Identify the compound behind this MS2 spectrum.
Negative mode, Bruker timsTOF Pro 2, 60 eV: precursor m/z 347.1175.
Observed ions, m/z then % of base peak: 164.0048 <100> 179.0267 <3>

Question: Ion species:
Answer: [M-H]-
Question: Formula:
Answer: C16H20N4O3S
Question: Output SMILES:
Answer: COc1ccc2nc(NC(=O)NC3CCN(C(C)=O)CC3)sc2c1
